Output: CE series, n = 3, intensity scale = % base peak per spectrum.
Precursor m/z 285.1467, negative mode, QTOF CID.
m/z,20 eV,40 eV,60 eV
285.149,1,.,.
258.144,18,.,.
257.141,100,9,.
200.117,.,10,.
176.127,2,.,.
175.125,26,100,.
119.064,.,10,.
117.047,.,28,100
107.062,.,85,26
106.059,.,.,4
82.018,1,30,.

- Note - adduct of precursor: [M-H]-
- Major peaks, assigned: 175.125 C11H15N2-; 117.047 C7H5N2-; 107.062 C6H7N2-
- Formula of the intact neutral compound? C14H18N6O
- Enter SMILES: O=C(Cn1cnnn1)Nc1ccccc1N1CCCCC1
